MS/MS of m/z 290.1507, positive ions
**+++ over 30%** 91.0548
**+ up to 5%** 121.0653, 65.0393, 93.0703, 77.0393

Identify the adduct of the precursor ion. [M+H]+. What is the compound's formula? C15H19N3O3. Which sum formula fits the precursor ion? C15H20N3O3+. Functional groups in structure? methoxy, tertiary amine, benzene ring, morpholine. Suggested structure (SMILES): COc1ccccc1CN1CCOCC1c1nc(C)no1. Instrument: Bruker timsTOF Pro 2. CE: 60 eV. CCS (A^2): 163.1.
